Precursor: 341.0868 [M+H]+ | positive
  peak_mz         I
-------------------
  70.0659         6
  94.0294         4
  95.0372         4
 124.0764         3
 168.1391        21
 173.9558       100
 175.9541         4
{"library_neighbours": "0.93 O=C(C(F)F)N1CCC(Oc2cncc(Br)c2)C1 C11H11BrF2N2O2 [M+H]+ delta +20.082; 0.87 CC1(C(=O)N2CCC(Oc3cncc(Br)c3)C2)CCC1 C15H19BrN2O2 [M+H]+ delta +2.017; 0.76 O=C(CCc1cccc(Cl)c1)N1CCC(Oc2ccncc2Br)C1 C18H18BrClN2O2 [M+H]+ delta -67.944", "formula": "C15H21BrN2O2", "fragments": "173.9558 C5H5BrNO+, 168.1391 C10H18NO+, 70.0659 C4H8N+", "diagnostic_ions": "70.0659 = pyrrolinium (proline/pyrrolidine immonium)", "smiles": "C(=O)(C(CC)CC)N1CCC(Oc2cncc(Br)c2)C1", "name": "1-{3-[(5-bromopyridin-3-yl)oxy]pyrrolidin-1-yl}-2-ethylbutan-1-one", "instrument": "Bruker timsTOF Pro 2", "collision_energy": "40 eV", "ccs": "174.6"}
